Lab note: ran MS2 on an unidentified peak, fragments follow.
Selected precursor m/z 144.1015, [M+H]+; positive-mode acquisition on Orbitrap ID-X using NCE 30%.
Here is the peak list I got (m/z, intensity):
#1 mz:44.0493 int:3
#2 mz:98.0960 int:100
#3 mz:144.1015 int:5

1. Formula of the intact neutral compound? C7H13NO2
2. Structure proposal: O=C(O)C1CCCCCN1
3. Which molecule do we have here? azepane-2-carboxylic acid
